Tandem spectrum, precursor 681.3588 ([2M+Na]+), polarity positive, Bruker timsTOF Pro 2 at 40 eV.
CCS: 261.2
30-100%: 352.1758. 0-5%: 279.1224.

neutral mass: 329.1852
formula: C17H23N5O2
rdbe: 9
smiles: CNC(=O)CC1(O)CCCN(Cc2ncnn2-c2ccccc2)C1
name: 2-{3-hydroxy-1-[(1-phenyl-1H-1,2,4-triazol-5-yl)methyl]piperidin-3-yl}-N-methylacetamide
